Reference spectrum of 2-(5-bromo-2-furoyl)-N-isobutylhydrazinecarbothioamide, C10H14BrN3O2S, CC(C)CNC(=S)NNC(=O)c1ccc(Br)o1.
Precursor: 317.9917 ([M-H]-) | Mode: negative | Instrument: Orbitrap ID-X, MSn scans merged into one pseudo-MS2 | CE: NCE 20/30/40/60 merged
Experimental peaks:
57.9755 -- 3 "CNS-"
71.9785 -- 8 "CN2S-"
78.9185 -- 100 "Br-"
129.0486 -- 5 "C5H9N2S-"
164.9759 -- 3 "C6HN2O2S-"
202.9453 -- 70 "C5H4BrN2O2-"
244.9017 -- 3 "C6H2BrN2O2S-"
317.9908 -- 19 "C10H13BrN3O2S-"
